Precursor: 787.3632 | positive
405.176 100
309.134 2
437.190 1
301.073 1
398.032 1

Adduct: [2M+Na]+
Neutral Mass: 382.1868
Formula: C20H25F3N2O2
Instrument: Bruker timsTOF Pro 2
Collision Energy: 20/40/60 eV combined
Ccs: 269.0
